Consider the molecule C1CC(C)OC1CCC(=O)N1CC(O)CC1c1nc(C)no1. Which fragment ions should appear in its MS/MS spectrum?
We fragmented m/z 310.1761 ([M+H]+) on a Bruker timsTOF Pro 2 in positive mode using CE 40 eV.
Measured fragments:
LARGE, over 30%: 81.070 [C6H9+],86.060 [C4H8NO+],95.086 [C7H11+],123.081 [C8H11O+]
MEDIUM, 5 to 30%: 79.055 [C6H7+],85.029 [C4H5O2+],93.070 [C7H9+],99.080 [C6H11O+]
SMALL, up to 5%: 67.054 [C5H7+],68.050 [C4H6N+],77.039 [C6H5+],83.024 [C3H3N2O+],105.070 [C8H9+],111.055 [C5H7N2O+],141.092 [C8H13O2+],170.093 [C7H12N3O2+]
Ion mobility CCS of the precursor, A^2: 173.1
